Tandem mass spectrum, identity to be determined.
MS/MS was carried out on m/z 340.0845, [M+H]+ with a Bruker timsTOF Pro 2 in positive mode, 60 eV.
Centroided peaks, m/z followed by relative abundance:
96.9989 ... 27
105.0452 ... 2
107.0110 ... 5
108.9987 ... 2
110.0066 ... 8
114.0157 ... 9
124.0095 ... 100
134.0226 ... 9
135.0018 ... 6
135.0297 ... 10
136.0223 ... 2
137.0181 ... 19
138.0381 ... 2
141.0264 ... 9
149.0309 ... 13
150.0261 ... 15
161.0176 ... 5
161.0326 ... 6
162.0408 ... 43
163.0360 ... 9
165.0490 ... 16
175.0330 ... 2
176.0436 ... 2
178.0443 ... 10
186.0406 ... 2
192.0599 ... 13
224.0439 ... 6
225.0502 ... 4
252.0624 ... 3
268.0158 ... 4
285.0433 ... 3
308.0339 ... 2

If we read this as [M+H]+, the neutral should be 340.0845 - 1.0073 = 339.0772 Da.
We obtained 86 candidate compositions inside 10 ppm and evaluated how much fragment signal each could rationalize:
C11H13F4N5OS -1.4 ppm, 97%
C9H18N5O5PS +1.8 ppm, 98%
C14H12F3N5S +2.0 ppm, 100%
C11H14ClN9S -2.7 ppm, 95%
Result: C14H12F3N5S (+2.0 ppm, RDBE 10). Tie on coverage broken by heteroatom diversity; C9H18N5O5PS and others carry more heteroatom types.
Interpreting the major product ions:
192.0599 C9H10N3S+, loss of C5H3F3N2
178.0443 C8H8N3S+, loss of C6H5F3N2
165.0490 C8H9N2S+, loss of C6H4F3N3
162.0408 C6H5F3N2+, loss of C8H8N3S
149.0309 C5H4F3N2+, loss of C9H9N3S
141.0264 C6H3F2N2+, loss of C8H10FN3S
137.0181 C6H5N2S+, loss of C8H8F3N3
135.0018 C6H3N2S+, loss of C8H10F3N3
114.0157 C5H2F2N+, loss of C9H11FN4S
In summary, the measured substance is CCc1nc(NCc2ncc(C(F)(F)F)cn2)c2ccsc2n1, of composition C14H12F3N5S.
